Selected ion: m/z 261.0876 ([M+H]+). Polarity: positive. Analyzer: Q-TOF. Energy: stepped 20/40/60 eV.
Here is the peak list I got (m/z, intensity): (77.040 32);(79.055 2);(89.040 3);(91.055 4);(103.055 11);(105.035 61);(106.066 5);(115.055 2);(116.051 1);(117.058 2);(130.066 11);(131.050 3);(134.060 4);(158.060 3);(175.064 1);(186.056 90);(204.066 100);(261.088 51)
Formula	C13H12N2O4
Smiles	Cc1noc(-c2ccccc2)c1C(=O)OCC(N)=O
